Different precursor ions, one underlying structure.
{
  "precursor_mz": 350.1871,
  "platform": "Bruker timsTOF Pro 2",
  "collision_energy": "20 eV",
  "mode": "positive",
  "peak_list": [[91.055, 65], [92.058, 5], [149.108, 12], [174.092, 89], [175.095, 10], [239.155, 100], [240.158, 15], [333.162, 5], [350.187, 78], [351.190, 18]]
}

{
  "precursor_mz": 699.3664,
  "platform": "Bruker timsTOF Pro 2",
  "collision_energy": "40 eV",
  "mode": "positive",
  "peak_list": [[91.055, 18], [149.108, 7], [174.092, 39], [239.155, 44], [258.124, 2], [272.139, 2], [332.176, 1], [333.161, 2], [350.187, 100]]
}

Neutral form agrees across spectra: 349.1798 from 350.1871 as [M+H]+, 349.1796 from 699.3664 as [2M+H]+.
formula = C21H23N3O2
fragments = from the [2M+H]+ precursor, 350.187 C21H24N3O2+; 239.155 C16H19N2+; 174.092 C11H12NO+; 149.108 C9H13N2+; 91.055 C7H7+
smiles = O=C1CCC(C(=O)N2CCCN(Cc3ccccc3)c3ccccc32)N1
